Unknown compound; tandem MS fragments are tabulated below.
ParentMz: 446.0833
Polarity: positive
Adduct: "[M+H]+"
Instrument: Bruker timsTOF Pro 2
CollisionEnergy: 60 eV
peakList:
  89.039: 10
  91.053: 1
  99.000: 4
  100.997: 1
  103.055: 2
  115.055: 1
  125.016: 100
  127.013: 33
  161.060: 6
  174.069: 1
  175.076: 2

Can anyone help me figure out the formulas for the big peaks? 161.060 C10H9O2+; 125.016 C7H6Cl+; 89.039 C7H5+
Identify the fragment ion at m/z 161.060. C10H9O2+
Candidate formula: C22H20ClNO5S
What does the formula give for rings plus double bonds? 13
Compound: N-[(2-chlorophenyl)methyl]-N-(1,1-dioxo-1lambda6-thiolan-3-yl)-7-methyl-4-oxo-4H-chromene-2-carboxamide
Elucidated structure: Cc1ccc2c(=O)cc(C(=O)N(Cc3ccccc3Cl)C3CCS(=O)(=O)C3)oc2c1
